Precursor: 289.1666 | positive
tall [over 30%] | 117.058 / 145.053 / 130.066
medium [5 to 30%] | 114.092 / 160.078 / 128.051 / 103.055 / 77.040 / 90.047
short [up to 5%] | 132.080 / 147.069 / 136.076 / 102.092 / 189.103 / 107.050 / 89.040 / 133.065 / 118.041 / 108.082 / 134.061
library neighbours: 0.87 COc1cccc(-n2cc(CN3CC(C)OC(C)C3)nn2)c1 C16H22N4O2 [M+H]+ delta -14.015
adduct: [M+H]+
formula: C15H20N4O2
fragments: 147.069 C7H7N4+, 145.053 C7H5N4+, 114.092 C6H12NO+, 90.047 C7H6+, 77.040 C6H5+
smiles: COc1cccc(-n2cc(CN3CCOCC3C)nn2)c1
instrument: Bruker timsTOF Pro 2
collision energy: 40 eV
ccs: 172.7
